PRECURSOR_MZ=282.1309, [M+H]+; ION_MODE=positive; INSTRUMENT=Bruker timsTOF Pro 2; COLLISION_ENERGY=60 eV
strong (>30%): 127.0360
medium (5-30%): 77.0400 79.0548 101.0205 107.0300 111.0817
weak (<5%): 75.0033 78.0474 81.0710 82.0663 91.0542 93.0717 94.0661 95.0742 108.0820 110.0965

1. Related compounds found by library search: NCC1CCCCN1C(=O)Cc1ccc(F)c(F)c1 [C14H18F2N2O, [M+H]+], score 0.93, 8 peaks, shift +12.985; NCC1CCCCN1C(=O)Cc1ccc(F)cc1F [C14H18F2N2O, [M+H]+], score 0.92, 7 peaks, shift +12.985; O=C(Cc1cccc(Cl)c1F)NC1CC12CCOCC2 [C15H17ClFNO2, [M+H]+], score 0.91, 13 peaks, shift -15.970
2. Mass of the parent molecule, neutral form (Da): 281.1227
3. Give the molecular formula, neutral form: C15H17F2NO2
4. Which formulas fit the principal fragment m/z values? 127.0360 C7H5F2+, 111.0817 C7H11O+, 91.0542 C7H7+, 81.0710 C6H9+
5. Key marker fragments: 91.0542 = benzyl/tropylium
6. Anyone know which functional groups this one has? amide; benzene ring; aryl fluoride
7. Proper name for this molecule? 2-(2,3-difluorophenyl)-N-{6-oxaspiro[2.5]octan-1-yl}acetamide
8. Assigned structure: O=C(Cc1cccc(F)c1F)NC1CC12CCOCC2
